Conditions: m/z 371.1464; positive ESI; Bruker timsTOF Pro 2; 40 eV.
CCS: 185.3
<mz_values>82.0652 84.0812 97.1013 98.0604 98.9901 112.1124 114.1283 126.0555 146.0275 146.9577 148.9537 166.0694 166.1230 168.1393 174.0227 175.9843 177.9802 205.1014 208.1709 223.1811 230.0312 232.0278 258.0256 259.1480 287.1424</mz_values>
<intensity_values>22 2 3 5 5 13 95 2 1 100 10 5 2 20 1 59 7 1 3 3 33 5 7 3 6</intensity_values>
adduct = [M+H]+
neutral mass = 370.1385
precursor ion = C17H27N2O3S2+
fragments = 175.9843 C5H6NO2S2+, 146.9577 C4H3O2S2+, 114.1283 C7H16N+
formula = C17H26N2O3S2
rdbe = 6
groups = amide, sulfonamide, piperidine, thiophene
smiles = CC1CC(C)CN(C(=O)C2CCN(S(=O)(=O)c3cccs3)CC2)C1
